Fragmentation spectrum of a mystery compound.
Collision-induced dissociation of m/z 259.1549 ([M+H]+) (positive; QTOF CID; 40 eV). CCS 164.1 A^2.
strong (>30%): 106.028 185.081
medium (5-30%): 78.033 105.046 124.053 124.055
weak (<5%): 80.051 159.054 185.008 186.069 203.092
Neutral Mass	258.1481
Formula	C14H18N4O
Rdbe	8
Smiles	c1(NC(=O)c2cccnc2)cc(C)nn1C(C)(C)C
